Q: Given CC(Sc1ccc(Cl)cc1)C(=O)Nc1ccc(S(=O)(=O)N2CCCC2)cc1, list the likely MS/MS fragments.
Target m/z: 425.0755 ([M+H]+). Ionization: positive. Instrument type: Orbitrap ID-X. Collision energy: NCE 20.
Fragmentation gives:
strong (>30%): 354.0041 425.0779 70.0652 [C4H8N+]
medium (5-30%): 262.0468 72.0808 [C4H10N+] 227.0858 171.0040
